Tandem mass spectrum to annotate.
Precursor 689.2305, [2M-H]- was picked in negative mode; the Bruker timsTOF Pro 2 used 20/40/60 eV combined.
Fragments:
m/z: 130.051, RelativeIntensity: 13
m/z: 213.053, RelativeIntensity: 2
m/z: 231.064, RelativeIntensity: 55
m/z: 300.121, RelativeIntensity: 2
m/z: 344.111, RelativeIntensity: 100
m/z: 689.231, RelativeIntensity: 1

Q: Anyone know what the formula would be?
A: C16H18F3NO4
Q: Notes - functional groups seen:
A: carboxylic acid; amide; benzene ring; morpholine; trifluoromethyl
Q: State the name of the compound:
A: 4-{3-[2-(trifluoromethyl)phenyl]butanoyl}morpholine-3-carboxylic acid
Q: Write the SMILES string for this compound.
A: CC(CC(=O)N1CCOCC1C(=O)O)c1ccccc1C(F)(F)F
